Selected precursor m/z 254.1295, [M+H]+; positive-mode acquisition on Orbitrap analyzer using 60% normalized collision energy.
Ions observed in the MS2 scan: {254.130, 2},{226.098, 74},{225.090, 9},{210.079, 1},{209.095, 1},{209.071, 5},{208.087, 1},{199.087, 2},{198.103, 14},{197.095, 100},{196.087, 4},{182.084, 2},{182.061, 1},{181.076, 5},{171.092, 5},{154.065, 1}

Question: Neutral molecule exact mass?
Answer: 253.1215
Question: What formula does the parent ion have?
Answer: C15H16N3O+
Question: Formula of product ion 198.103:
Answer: C12H12N3+
Question: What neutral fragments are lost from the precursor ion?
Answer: C2H4 (ethylene) to 226.098
Question: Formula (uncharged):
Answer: C15H15N3O
Question: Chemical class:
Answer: Quinolines and derivatives / Benzoquinolines
Question: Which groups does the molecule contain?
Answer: aniline nitrogen; benzene ring; pyridine
Question: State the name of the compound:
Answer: Ethacridine
Question: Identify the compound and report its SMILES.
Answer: CCOc1ccc2nc3cc(N)ccc3c(N)c2c1
